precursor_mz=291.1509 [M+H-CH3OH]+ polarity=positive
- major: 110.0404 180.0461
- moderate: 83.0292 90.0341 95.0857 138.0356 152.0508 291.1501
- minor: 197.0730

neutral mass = 322.1693
formula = C17H23FN2O3
precursor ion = C16H20FN2O2+
fragments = 180.0461 C9H7FNO2+, 138.0356 C7H5FNO+, 110.0404 C6H5FN+
smiles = N(C(C)=O)c1cc(C(=O)NC2CC(C)(OC)C2(C)C)ccc1F
instrument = Bruker timsTOF Pro 2
collision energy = 20/40/60 eV combined
ccs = 169.2
